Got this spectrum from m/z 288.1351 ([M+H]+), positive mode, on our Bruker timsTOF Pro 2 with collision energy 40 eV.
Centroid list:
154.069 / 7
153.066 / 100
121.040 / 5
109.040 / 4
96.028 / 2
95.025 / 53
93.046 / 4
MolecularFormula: C15H17N3O3
Any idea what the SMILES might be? COCCn1ccc(C(=O)N2CCOc3ccccc32)n1
